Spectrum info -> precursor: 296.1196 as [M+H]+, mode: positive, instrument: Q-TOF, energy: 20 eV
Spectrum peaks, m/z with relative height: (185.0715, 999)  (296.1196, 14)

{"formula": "C17H14FN3O", "smiles": "Cc1ccc(-c2cc(C(=O)Nc3ccccc3F)[nH]n2)cc1"}
